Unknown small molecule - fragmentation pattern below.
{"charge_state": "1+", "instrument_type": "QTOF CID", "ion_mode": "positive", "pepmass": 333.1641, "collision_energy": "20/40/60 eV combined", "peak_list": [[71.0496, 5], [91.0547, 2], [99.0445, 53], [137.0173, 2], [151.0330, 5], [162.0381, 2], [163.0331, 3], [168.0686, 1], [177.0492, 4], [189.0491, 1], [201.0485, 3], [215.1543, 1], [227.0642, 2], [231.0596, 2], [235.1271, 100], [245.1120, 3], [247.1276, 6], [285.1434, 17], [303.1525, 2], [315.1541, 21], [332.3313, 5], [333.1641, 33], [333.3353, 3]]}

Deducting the [M+H]+ adduct from the precursor gives 333.1641 - 1.0073 = 332.1568 Da.
51 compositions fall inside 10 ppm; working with C18H24N2O2S (+2.9 ppm; RDBE 8).
Observed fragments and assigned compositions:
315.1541 C18H23N2OS+, loss of water (H2O)
285.1434 C17H21N2S+, loss of CH4O2
247.1276 C14H19N2S+, loss of C4H6O2
235.1271 C13H19N2S+, loss of C5H6O2
99.0445 C5H7O2+, loss of C13H18N2S
Substructure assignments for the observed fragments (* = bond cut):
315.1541 *CCC(C*)C(=O)Nc1sc2c(c1C#N)CCC(C(C)(C)C)C2
235.1271 *Nc1sc2c(c1C#N)CCC(C(C)(C)C)C2
99.0445 *C(=O)C1CCOC1
The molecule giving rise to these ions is CC(C)(C)C1CCc2c(sc(NC(=O)C3CCOC3)c2C#N)C1 (C18H24N2O2S).
